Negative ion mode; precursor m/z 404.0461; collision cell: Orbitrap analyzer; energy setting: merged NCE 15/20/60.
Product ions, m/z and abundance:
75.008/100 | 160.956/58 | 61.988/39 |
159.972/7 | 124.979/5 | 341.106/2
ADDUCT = [M-H]-
FORMULA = C20H17Cl2NO4
SMILES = O=C(COc1ccc(Cl)cc1Cl)NCC(O)c1ccc(-c2ccco2)cc1
NAME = 2-(2,4-dichlorophenoxy)-N-{2-[4-(furan-2-yl)phenyl]-2-hydroxyethyl}acetamide
